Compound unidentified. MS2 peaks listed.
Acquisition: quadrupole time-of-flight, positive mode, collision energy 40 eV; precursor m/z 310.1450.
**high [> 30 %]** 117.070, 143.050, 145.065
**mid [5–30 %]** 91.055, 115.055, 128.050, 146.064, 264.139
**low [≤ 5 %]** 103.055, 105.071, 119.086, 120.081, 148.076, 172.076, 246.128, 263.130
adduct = [M+H]+
formula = C19H19NO3
smiles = CC(C(=O)O)c1cccc(NC(=O)c2cccc3c2CCC3)c1
